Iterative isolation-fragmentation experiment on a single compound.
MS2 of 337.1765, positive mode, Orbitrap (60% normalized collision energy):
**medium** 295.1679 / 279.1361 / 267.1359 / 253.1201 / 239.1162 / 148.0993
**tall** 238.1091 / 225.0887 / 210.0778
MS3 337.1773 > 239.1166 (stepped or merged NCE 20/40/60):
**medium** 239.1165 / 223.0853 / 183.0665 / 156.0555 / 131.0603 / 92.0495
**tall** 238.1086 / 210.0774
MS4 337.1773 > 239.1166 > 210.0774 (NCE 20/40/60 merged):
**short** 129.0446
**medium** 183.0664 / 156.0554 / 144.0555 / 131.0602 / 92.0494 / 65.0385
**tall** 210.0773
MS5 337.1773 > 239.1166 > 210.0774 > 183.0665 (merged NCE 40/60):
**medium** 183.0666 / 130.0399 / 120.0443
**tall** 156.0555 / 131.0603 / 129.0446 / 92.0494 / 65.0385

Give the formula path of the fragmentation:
C18H21N6O+ -(C5H8NO)-> C13H13N5+ -(C2H5)-> C11H8N5+ -(CHN)-> C10H7N4+
Q: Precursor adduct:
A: [M+H]+
Q: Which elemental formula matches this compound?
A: C18H20N6O
Q: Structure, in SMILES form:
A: CCn1cnc2c(Nc3ccc(N(C(C)=O)C4CC4)cc3)ncnc21
